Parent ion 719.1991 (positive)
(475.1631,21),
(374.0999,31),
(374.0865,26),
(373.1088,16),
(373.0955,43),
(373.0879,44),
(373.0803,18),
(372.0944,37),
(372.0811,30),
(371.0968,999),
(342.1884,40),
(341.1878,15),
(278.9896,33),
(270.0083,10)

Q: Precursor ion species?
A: [2M+Na]+
Q: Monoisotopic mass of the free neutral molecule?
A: 348.1056
Q: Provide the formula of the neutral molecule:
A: C16H17FN4O2S
Q: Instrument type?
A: Bruker timsTOF Pro 2
Q: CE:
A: 40 eV
Q: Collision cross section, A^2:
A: 255.2
